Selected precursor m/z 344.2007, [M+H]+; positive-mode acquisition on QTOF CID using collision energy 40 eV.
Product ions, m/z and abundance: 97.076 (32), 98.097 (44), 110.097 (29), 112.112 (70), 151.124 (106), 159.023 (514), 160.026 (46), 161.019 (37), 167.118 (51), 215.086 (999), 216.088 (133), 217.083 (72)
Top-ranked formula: C16H29N3O3S
Annotated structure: Cc1nn(CC(C)C)c(C)c1S(=O)(=O)N1CCCC(C(C)O)C1
